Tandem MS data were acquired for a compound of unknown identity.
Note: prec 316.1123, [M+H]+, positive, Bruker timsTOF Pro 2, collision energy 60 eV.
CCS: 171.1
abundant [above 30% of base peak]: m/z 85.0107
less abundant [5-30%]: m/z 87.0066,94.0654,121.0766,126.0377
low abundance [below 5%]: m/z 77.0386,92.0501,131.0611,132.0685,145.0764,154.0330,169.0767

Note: [M+H]+ assumed; M = 316.1123 - 1.0073 = 315.1050 Da.
formula_candidates=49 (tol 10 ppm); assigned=C16H17N3O2S; error=+2.8 ppm; rdbe=10
Proposed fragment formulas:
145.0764 C9H9N2+, loss of C7H9NO2S
131.0611 C8H7N2+, loss of C8H11NO2S
126.0377 C6H8NS+, loss of C10H10N2O2
121.0766 C7H9N2+, loss of C9H9NO2S
94.0654 C6H8N+, loss of C10H10N2O2S
What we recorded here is 5-[2-(2,5-dimethyl-1,3-thiazol-4-yl)acetyl]-2,3,4,5-tetrahydro-1H-1,5-benzodiazepin-2-one, with formula C16H17N3O2S and SMILES O=C(Cc1nc(C)sc1C)N1CCC(=O)Nc2ccccc21.
